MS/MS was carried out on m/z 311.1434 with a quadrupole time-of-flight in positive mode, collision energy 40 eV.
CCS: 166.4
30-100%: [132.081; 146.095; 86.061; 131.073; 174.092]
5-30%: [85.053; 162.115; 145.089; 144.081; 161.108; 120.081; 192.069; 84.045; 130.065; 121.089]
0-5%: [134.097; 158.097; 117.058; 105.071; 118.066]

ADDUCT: [M+H]+
NEUTRAL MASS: 310.1351
PRECURSOR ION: C15H23N2O3S+
FRAGMENTS: 174.092 C11H12NO+, 162.115 C10H14N2+, 146.095 C10H12N+, 145.089 C10H11N+, 132.081 C9H10N+, 131.073 C9H9N+, 86.061 C4H8NO+, 85.053 C4H7NO+
FORMULA: C15H22N2O3S
RDBE: 6
GROUPS: amide, aniline nitrogen, benzene ring
SMILES: CC(C)S(=O)(=O)CC(=O)N1CCN(C)c2ccccc2C1
